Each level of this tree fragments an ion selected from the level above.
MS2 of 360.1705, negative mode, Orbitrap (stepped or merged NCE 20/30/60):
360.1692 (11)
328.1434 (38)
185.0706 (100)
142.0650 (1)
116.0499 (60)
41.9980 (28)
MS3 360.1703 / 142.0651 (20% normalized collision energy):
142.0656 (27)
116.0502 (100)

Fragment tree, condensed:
C22H22N3O2-, minus C12H14N2O2 gives C10H8N-
Determine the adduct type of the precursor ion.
[M-H]-
What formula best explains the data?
C22H23N3O2
Any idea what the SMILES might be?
COCCn1c(C(=O)NCCc2c[nH]c3ccccc23)cc2ccccc21
